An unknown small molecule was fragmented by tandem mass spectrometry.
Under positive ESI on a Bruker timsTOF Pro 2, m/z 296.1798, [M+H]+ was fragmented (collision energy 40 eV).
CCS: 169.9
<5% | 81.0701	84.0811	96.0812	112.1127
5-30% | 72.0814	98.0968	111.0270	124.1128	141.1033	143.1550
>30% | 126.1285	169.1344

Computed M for [M+H]+: 296.1798 - 1.0073 = 295.1725
16 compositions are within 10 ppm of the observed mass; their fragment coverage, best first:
C15H25N3OS +2.3 ppm, 100%
C12H26FN3O2S -1.5 ppm, 93%
C12H23F2N3O3 +6.0 ppm, 93%
C15H22FN3O2 +9.9 ppm, 93%
Chosen: C15H25N3OS. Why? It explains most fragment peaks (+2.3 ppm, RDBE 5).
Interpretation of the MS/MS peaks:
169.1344 C9H17N2O+, loss of C6H9NS
141.1033 C7H13N2O+, loss of C8H13NS
126.1285 C8H16N+, loss of C7H10N2OS
124.1128 C8H14N+, loss of C7H12N2OS
111.0270 C6H7S+, loss of C9H19N3O
98.0968 C6H12N+, loss of C9H14N2OS
72.0814 C4H10N+, loss of C11H16N2OS
Structural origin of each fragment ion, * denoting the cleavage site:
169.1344 *C(=O)NCC1CCCN(CC)C1
141.1033 *C(=O)NCC1CCCN(*)C1
126.1285 *CC1CCCN(CC)C1
124.1128 *CC1CCCN(CC)C1
The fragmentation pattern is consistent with C(CNC(=O)NCC1CCCN(CC)C1)c1cccs1, formula C15H25N3OS.
